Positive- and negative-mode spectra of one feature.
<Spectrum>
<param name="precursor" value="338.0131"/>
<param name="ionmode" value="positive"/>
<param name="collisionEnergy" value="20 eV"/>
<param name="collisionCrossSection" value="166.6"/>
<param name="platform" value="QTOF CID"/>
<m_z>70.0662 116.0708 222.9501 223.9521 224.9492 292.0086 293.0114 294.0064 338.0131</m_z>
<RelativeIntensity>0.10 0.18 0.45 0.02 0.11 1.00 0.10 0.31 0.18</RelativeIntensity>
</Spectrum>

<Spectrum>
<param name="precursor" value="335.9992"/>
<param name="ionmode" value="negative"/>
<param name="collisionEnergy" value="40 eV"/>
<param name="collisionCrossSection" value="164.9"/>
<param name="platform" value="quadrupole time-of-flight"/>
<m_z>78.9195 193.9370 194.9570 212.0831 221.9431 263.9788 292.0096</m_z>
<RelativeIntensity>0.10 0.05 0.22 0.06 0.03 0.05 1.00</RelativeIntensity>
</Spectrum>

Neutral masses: 337.0058 from 338.0131 as [M+H]+; 337.0065 from 335.9992 as [M-H]-.
Question: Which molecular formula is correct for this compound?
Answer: C13H12BrN3O3
Question: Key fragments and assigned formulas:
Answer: from the [M+H]+ precursor, 292.0086 C12H11BrN3O+, 222.9501 C8H4BrN2O+, 116.0708 C5H10NO2+, 70.0662 C4H8N+
Question: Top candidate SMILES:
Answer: C1CC(C(=O)O)N(C(=O)c2n[nH]c3ccc(Br)cc23)C1
